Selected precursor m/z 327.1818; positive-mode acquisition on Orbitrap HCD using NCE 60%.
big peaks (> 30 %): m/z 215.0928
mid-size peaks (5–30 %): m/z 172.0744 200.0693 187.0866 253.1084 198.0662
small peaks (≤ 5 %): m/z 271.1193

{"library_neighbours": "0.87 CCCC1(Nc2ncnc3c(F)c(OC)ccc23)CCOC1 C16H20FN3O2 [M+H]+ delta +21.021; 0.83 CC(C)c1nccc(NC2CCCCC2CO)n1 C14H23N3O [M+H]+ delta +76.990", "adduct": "[M+H]+", "formula": "C18H22N4O2", "fragments": "253.1084 C14H13N4O+; 215.0928 C11H11N4O+; 198.0662 C11H8N3O+", "groups": "amide; methoxy; benzene ring; pyridine; pyrazole", "smiles": "c1c2cc(OC)ccc2nc2c1c(NC(=O)CC)nn2CC(C)C"}
